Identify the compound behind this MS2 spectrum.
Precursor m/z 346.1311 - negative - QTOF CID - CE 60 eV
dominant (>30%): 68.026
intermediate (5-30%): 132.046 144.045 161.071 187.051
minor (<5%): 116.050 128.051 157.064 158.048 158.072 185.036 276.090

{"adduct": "[M-H]-", "formula": "C19H17N5O2", "smiles": "O=C(Nc1ccc2c(c1)C(=O)NCC2)c1ccc(Cn2cncn2)cc1"}
